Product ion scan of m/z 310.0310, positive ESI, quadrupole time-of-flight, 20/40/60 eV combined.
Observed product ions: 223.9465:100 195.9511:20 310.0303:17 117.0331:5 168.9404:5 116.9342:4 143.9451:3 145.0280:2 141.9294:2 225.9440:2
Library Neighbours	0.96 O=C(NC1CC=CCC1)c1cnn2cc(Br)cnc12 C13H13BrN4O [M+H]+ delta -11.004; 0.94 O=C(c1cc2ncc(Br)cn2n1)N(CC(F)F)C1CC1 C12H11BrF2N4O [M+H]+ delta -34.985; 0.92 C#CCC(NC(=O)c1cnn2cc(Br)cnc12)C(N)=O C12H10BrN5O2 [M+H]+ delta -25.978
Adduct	[M+H]+
Formula	C11H12BrN5O
Fragments	223.9465 C7H3BrN3O+; 195.9511 C6H3BrN3+
Smiles	O=C(c1cnn2cc(Br)cnc12)N1CCNCC1
Name	1-{6-bromopyrazolo[1,5-a]pyrimidine-3-carbonyl}piperazine
